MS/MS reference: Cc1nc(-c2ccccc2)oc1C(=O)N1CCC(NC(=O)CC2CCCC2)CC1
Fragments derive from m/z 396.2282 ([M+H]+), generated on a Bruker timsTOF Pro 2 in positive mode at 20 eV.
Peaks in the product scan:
```
127.087	0.472 <C6H11N2O+>
160.076	0.032 <C10H10NO+>
186.056	0.106 <C11H8NO2+>
237.161	0.056 <C13H21N2O2+>
269.130	0.195 <C16H17N2O2+>
286.156	0.750 <C16H20N3O2+>
396.229	1.000 <C23H30N3O3+>
```
